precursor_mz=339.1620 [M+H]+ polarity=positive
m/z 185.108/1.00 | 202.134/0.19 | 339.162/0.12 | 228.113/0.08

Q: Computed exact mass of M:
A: 338.1543
Q: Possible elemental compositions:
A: C13H24ClF5N2 (-0.3 ppm), C19H19FN4O (+1.3 ppm), C19H27FS2 (+2.7 ppm), C16H25F3O2S (+5.9 ppm), C11H20F2N6O4 (+9.8 ppm); 49 CHNOPSFCl formulas within 10 ppm
Q: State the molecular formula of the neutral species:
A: C19H19FN4O
Q: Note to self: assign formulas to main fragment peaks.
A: 228.113 C13H14N3O+, 202.134 C12H16N3+
Q: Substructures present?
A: urea; benzene ring; imidazole; aryl fluoride
Q: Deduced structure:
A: CCC(NC(=O)Nc1ccc(F)cc1)c1nc(-c2ccccc2)c[nH]1
Q: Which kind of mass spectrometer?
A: Bruker timsTOF Pro 2
Q: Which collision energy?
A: 20 eV
Q: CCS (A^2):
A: 185.9
